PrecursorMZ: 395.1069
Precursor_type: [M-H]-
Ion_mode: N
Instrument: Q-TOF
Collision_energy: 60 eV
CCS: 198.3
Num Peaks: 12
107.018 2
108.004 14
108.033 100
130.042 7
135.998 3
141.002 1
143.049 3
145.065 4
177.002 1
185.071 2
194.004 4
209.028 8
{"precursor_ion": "C21H19N2O4S-", "formula": "C21H20N2O4S", "rdbe": "13", "groups": "amide; benzene ring; pyridine", "smiles": "CCCS(=O)(=O)c1ccccc1C(=O)Nc1ccc(Oc2ccccc2)cn1"}
